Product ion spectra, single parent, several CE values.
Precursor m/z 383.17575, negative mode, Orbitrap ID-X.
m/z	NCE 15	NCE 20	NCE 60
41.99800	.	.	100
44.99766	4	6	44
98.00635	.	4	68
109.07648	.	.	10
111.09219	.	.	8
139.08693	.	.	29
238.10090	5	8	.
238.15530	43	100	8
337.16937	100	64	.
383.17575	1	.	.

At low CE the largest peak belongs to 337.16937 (C16H25N4O2S-); by high CE, 41.99800 (CNO-) is largest.
Question: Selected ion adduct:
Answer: [M+HCOO]-
Question: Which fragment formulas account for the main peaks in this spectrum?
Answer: 337.16937 C16H25N4O2S-, 238.15530 C12H20N3O2-, 139.08693 C7H11N2O-, 98.00635 C4H4NS-, 41.99800 CNO-
Question: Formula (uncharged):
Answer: C16H26N4O2S
Question: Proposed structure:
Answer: N(C(=O)N1CCC(CNC(=O)Nc2cccs2)CC1)C(C)(C)C
